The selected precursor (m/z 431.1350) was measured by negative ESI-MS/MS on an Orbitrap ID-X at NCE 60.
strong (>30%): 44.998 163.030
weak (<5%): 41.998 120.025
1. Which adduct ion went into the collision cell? [M+HCOO]-
2. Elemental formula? C17H18F4N4O2
3. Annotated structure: O=C(NCC(F)(F)F)C1CCN(Cc2noc(-c3ccc(F)cc3)n2)CC1
4. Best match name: 1-{[5-(4-fluorophenyl)-1,2,4-oxadiazol-3-yl]methyl}-N-(2,2,2-trifluoroethyl)piperidine-4-carboxamide
